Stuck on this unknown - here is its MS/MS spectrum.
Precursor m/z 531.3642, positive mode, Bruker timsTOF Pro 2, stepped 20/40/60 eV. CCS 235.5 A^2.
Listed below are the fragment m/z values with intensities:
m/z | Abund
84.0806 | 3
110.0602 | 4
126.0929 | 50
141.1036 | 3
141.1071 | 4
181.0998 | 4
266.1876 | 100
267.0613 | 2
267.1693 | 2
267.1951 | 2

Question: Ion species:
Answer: [2M+H]+
Question: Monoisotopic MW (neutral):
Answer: 265.1790
Question: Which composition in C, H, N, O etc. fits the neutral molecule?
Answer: C14H23N3O2
Question: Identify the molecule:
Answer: 1-[(3,5-diethyl-1,2-oxazol-4-yl)methyl]-3-(3-methylcyclobutyl)urea
Question: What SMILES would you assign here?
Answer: CCc1noc(CC)c1CNC(=O)NC1CC(C)C1
